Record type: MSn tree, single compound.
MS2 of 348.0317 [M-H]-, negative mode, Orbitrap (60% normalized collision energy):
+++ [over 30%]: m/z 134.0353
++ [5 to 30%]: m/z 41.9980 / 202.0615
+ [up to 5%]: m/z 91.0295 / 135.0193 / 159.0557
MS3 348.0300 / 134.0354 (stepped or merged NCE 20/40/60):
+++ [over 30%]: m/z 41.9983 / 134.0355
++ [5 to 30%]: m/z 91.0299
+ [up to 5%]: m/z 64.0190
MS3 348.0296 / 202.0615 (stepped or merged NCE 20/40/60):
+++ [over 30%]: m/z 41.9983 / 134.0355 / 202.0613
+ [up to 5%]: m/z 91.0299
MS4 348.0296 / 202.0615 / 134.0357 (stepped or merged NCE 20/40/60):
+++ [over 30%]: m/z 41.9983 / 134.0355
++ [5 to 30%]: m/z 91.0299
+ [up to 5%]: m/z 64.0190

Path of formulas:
C16H12Cl2N3O2-, minus C10H8Cl2O gives C6H4N3O-
C16H12Cl2N3O2-, minus C6H4Cl2 gives C10H8N3O2-, minus C4H4O gives C6H4N3O-
1. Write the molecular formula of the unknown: C16H13Cl2N3O2
2. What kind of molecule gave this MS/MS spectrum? Benzoic acids and derivatives
3. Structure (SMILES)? O=C(Nc1ccnc(NC(=O)C2CC2)c1)c1c(Cl)cccc1Cl
